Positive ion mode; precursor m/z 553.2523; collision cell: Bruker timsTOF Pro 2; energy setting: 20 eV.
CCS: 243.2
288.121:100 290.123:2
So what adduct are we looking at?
[2M+Na]+
What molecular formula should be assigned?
C14H19NO4
